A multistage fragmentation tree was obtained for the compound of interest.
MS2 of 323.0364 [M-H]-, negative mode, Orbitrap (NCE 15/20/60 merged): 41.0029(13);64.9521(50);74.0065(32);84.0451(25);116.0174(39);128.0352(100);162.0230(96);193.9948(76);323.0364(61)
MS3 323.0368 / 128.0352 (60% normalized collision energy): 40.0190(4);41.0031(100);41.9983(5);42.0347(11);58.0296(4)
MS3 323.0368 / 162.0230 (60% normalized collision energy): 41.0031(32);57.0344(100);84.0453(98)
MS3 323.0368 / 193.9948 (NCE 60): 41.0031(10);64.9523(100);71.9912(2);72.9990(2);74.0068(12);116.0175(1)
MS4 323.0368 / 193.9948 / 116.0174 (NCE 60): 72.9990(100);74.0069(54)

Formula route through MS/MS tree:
C10H15N2O6S2-, minus C5H9NO3S2 gives C5H6NO3-
C10H15N2O6S2-, minus C5H7NO3S gives C5H8NO3S-
C10H15N2O6S2-, minus C5H7NO3 gives C5H8NO3S2-, minus CH2O2S gives C4H6NOS-
1. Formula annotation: C10H16N2O6S2
2. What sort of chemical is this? Carboxylic acids and derivatives / Amino acids, peptides, and analogues
3. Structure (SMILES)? CC(=O)NC(CSSCC(NC(C)=O)C(=O)O)C(=O)O
4. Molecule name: N,N'-Diacetyl-L-cystine
